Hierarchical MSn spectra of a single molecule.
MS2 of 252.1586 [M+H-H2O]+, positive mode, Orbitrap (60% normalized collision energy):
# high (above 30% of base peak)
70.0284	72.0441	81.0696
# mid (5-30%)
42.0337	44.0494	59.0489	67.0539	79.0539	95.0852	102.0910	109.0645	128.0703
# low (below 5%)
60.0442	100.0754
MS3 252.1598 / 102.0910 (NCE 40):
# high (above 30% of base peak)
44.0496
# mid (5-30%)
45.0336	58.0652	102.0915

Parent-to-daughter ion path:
C14H22NO3+, minus C9H10O2 gives C5H12NO+
formula	C14H23NO4
smiles	CC1COCCN1C(=O)CC1(CC(=O)O)CCCC1
